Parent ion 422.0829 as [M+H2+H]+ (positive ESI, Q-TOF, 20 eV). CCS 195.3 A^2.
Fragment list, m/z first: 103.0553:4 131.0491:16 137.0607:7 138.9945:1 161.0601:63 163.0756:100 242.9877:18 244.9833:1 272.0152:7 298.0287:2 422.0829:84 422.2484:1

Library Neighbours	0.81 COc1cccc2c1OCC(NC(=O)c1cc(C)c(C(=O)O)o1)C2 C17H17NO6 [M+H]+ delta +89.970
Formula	C20H18ClNO5S
Fragments	272.0152 C11H11ClNO3S+, 242.9877 C10H8ClO3S+, 163.0756 C10H11O2+, 161.0601 C10H9O2+, 131.0491 C9H7O+, 103.0553 C8H7+
Smiles	COc1cccc2cc(CNC(=O)C3(S(=O)(=O)c4ccc(Cl)cc4)CC3)oc12
